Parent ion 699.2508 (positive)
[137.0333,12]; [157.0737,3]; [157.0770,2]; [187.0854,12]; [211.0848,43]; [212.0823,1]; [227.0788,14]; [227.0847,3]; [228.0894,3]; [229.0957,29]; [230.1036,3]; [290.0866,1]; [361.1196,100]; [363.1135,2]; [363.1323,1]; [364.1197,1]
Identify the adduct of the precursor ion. [2M+Na]+
What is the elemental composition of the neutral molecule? C16H22N2O4S
In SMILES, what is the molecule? NC(=O)CCN(C(=O)CS(=O)(=O)C1CCCC1)c1ccccc1
Instrument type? Bruker timsTOF Pro 2
Energy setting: 60 eV
Collision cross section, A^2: 255.1
